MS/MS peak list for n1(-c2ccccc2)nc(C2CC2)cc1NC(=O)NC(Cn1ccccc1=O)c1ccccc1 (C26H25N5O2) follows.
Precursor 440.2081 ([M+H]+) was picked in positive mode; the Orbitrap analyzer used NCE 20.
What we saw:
strong (>30%): 198.0915 215.1183 226.0978
